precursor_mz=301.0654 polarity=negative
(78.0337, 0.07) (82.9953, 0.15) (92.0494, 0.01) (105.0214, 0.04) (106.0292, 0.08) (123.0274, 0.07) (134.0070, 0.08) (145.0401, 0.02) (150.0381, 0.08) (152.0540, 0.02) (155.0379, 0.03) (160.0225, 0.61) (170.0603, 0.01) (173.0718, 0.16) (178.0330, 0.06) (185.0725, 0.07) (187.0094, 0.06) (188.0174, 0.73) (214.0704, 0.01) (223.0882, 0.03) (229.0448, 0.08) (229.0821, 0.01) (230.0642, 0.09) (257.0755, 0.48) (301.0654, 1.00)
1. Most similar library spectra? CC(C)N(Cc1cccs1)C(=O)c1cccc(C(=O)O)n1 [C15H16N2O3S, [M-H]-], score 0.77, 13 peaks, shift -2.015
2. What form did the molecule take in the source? [M-H]-
3. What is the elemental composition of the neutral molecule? C15H14N2O3S
4. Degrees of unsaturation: 10
5. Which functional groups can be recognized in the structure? carboxylic acid; amide; pyridine; pyrrolidine; thiophene
6. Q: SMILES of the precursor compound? O=C(O)c1cccc(C(=O)N2CCCC2c2cccs2)n1
7. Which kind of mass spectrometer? Bruker timsTOF Pro 2
8. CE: 20/40/60 eV combined
9. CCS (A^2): 180.4
